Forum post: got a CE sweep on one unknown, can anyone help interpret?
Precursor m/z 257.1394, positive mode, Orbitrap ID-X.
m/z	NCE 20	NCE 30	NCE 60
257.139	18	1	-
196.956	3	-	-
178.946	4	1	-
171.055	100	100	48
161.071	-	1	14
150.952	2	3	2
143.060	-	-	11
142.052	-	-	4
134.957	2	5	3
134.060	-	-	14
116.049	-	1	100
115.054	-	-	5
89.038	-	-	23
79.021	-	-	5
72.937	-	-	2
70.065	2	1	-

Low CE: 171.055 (C10H7N2O+) most intense. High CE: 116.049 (C8H6N+) most intense.
Precursor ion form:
[M+H]+
Fragmentation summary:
171.055 C10H7N2O+; 161.071 C9H9N2O+; 143.060 C9H7N2+; 134.060 C8H8NO+; 116.049 C8H6N+; 89.038 C7H5+
Give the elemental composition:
C14H16N4O
Translate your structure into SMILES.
NC1CCN(C(=O)c2ccc(-c3cn[nH]c3)cc2)C1
